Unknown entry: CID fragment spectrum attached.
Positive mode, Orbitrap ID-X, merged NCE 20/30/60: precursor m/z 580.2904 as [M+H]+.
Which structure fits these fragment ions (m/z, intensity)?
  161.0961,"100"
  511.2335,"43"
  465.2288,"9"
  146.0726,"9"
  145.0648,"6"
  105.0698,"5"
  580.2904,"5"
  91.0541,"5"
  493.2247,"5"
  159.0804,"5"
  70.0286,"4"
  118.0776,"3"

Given [M+H]+, one obtains M = 580.2904 - 1.0073 = 579.2831 Da.
Within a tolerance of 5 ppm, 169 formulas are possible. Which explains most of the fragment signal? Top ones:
C20H39F5N9O3P -0.4 ppm, 100%
C23H39F2N7O8 +0.5 ppm, 98%
C28H38N9O3P -0.7 ppm, 100%
C24H43F2N7O3S2 -1.0 ppm, 100%
C34H37N5O4 -2.5 ppm, 100%
Parsimony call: C34H37N5O4 (-2.5 ppm, RDBE 19) beats C28H38N9O3P, which covers the fragments equally but needs more heteroatom kinds.
What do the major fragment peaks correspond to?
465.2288 C29H29N4O2+, loss of C5H9NO2
161.0961 C11H13O+, loss of C23H25N5O3
146.0726 C10H10O+, loss of C24H28N5O3
145.0648 C10H9O+, loss of C24H29N5O3
91.0541 C7H7+, loss of C27H31N5O4
Matched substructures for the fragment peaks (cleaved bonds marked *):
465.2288 *c1ccc(Nc2nc(-c3cccc(NC(=O)c4ccc(C(C)(C)C)cc4)c3C)cn(C)c2=O)cc1
161.0961 *C(=O)c1ccc(C(C)(C)C)cc1
91.0541 *c1cccc(*)c1C
All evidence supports C34H37N5O4 with the connectivity N(C(=O)c1ccc(C(C)(C)C)cc1)c1cccc(-c2cn(C)c(=O)c(Nc3ccc(C(=O)N4CCOCC4)cc3)n2)c1C.
Superclass/class: Benzenoids > Benzene and substituted derivatives > Anilides
